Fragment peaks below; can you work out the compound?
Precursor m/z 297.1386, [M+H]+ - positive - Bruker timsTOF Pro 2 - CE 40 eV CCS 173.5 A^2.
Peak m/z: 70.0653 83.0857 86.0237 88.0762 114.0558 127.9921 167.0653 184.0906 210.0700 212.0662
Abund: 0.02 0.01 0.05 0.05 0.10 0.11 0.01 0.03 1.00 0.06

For [M+H]+ the neutral molecule weighs 297.1386 - 1.0073 = 296.1313.
Mass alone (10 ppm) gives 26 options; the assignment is C13H20N4O2S, error +2.1 ppm, RDBE 6.
Breaking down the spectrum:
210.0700 C9H12N3OS+, loss of C4H9NO
127.9921 C3H2N3OS+, loss of C10H19NO
114.0558 C5H8NO2+, loss of C8H13N3S
88.0762 C4H10NO+, loss of C9H11N3OS
86.0237 C3H4NO2+, loss of C10H17N3S
Rough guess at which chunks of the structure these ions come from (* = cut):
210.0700 *C(=O)Nc1nnc(C2CCCCC2)s1
127.9921 *C(=O)Nc1nnc(*)s1
114.0558 *C(=O)N1CCC(O)C1
88.0762 *N1CCC(O)C1
Matched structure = (3S)-N-(5-cyclohexyl-1,3,4-thiadiazol-2-yl)-3-hydroxypyrrolidine-1-carboxamide, C13H20N4O2S, O=C(Nc1nnc(C2CCCCC2)s1)N1CCC(O)C1
